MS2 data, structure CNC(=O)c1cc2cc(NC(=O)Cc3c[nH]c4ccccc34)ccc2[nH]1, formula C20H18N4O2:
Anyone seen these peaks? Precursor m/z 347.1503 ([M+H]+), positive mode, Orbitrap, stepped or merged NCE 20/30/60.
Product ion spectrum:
BIG PEAKS | 130.0650 [C9H8N+] 190.0975 [C10H12N3O+]
MID-SIZE PEAKS | 133.0759 [C8H9N2+] 347.1501 [C20H19N4O2+] 177.0660
SMALL PEAKS | 131.0602 [C8H7N2+] 159.0552 [C9H7N2O+] 132.0807 [C9H10N+] 290.1291 [C18H16N3O+] 103.0539 117.0571 [C8H7N+] 175.0504
